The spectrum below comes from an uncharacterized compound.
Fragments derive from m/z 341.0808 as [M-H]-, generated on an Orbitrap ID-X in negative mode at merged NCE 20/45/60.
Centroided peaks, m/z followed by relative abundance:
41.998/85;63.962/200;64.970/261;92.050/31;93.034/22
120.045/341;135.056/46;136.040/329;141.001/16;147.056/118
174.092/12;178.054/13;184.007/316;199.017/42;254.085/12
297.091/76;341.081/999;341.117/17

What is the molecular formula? C14H18N2O6S. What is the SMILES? COC1(C(=O)O)CCN(S(=O)(=O)c2ccc(C(N)=O)cc2)CC1.
